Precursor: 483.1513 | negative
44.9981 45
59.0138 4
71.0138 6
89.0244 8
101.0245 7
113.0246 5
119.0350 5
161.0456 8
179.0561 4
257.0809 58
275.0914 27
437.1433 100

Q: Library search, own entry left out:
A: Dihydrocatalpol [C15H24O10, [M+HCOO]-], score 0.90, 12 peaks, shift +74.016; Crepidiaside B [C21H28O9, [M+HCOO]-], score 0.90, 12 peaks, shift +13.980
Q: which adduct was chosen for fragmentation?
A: [M+HCOO]-
Q: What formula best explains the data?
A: C21H26O10
Q: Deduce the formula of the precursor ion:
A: C22H27O12-
Q: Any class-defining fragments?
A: 113.0246 = hexuronic-acid or hexose ring fragment; 59.0138 = acetate or sugar cross-ring ion
Q: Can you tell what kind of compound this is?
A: Benzopyrans / 1-benzopyrans
Q: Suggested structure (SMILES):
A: Cc1cc(=O)c2c(O)c3c(cc2o1)OC(C(C)(C)OC1OC(CO)C(O)C(O)C1O)C3
Q: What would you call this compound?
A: Monnieriside g
Q: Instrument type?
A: Orbitrap ID-X
Q: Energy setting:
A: NCE 20
